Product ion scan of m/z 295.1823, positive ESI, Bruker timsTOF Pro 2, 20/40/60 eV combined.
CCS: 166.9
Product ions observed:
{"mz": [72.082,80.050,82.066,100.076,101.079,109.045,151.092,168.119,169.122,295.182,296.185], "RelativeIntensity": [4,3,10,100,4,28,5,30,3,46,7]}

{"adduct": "[M+H]+", "precursor_ion": "C16H24FN2O2+", "diagnostic_ions": "109.045 = fluorobenzyl", "formula": "C16H23FN2O2", "rdbe": "6", "name": "(2R,3S)-N-[2-(2-fluorophenyl)-2-methylpropyl]-2-methylmorpholine-3-carboxamide", "smiles": "CC1OCCNC1C(=O)NCC(C)(C)c1ccccc1F"}
